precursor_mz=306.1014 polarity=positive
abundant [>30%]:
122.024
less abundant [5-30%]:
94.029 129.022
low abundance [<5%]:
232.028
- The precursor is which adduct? [M+H]+
- Neutral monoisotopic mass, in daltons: 305.0931
- What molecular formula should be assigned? C15H16ClN3O2
- Which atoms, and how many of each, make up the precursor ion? C15H17ClN3O2+
- SMILES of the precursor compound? CC(C)COc1ncccc1C(=O)Nc1ncccc1Cl
- Instrument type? Bruker timsTOF Pro 2
- Energy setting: 40 eV
- CCS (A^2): 166.6
